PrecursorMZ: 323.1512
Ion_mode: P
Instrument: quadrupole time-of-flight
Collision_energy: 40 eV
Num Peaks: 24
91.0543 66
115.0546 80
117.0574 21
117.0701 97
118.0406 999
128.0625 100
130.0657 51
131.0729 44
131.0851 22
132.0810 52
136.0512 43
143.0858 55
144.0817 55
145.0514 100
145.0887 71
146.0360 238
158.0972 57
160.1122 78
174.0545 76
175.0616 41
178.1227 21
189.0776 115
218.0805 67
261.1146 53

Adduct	[M+H]+
Neutral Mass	322.1430
Precursor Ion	C18H19N4O2+
Fragments	189.0776 C9H9N4O+; 146.0360 C7H4N3O+; 118.0406 C6H4N3+
Formula	C18H18N4O2
Rdbe	12
Groups	amide, benzene ring, pyridine, morpholine, imidazole
Smiles	CC1(c2ccccc2)CN(C(=O)c2ccc3nc[nH]c3n2)CCO1
